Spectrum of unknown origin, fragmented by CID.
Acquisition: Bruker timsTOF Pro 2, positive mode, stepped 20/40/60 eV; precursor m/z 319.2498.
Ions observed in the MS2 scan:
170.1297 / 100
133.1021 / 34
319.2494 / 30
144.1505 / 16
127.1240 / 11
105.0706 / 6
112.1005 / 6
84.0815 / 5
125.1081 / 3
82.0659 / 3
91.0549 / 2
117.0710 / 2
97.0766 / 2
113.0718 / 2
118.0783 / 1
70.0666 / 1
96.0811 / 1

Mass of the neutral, [M+H]+ basis: 319.2498 - 1.0073 = 318.2425 Da
8 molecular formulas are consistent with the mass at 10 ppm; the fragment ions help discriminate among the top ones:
C18H30N4O +1.8 ppm, 99%
C15H31FN4O2 -1.8 ppm, 77%
C15H34N4OS -8.8 ppm, 76%
Formula C18H30N4O matches the most product ion signal (+1.8 ppm, 6 rings plus double bonds).
Fragment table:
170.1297 C8H16N3O+, loss of C10H15N
144.1505 C7H18N3+, loss of C11H13NO
133.1021 C10H13+, loss of C8H18N4O
127.1240 C7H15N2+, loss of C11H16N2O
105.0706 C8H9+, loss of C10H22N4O
Identified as Cc1cc(C)c(CNC(=O)NCC2CN(C)CCN2C)c(C)c1 (molecular formula C18H30N4O).
